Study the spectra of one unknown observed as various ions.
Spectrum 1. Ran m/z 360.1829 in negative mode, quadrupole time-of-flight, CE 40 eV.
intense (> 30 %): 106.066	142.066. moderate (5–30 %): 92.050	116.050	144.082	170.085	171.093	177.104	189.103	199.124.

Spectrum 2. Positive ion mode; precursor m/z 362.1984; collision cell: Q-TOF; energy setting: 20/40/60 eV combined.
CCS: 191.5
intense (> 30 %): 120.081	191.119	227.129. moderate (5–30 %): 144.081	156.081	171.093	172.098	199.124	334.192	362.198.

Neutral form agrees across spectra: 361.1902 from 360.1829 as [M-H]-; 361.1911 from 362.1984 as [M+H]+.
Give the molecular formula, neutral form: C21H23N5O
Fragment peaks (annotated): from the [M-H]- precursor, 171.093 C11H11N2-; 142.066 C10H8N-; 116.050 C8H6N-; 106.066 C7H8N-; 92.050 C6H6N-
Proposed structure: Cc1ccccc1NC(=O)C(C)N1CCc2c(nnn2-c2ccccc2)C1
